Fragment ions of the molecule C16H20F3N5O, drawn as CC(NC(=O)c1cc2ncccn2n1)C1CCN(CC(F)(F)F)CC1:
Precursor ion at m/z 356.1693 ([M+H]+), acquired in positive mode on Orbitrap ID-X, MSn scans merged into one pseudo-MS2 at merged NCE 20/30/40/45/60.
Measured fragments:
S (over 30%): m/z 64.0181; 76.0556; 110.0211; 112.0367; 126.0524; 138.0524; 146.0348; 164.0454; 194.1150
M (5 to 30%): m/z 42.0338; 56.0494; 92.0305
